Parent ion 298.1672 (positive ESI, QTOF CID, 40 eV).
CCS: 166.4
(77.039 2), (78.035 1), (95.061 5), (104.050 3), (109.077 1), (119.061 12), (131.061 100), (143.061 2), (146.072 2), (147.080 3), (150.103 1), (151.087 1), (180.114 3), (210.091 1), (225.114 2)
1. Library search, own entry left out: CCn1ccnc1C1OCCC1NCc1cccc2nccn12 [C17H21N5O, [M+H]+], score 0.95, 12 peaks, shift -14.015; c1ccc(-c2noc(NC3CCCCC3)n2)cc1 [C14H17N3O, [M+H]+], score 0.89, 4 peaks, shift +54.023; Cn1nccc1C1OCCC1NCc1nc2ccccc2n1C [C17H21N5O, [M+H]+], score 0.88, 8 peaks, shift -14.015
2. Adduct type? [M+H]+
3. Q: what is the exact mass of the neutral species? 297.1590
4. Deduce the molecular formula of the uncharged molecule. C16H19N5O
5. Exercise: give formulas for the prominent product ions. 131.061 C8H7N2+; 119.061 C7H7N2+; 95.061 C5H7N2+
6. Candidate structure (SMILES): Cn1ccnc1C1OCCC1NCc1cccc2nccn12
